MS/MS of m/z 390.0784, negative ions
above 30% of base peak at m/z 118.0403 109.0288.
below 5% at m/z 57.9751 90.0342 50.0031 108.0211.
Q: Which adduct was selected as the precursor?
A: [M-H]-
Q: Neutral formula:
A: C18H13N7O2S
Q: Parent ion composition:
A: C18H12N7O2S-
Q: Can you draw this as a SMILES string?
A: c1ccc2c(c1)OCC(c1nn3c(Cn4nnc5ccccc54)nnc3s1)O2
Q: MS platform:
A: Orbitrap ID-X
Q: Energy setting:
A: NCE 60%
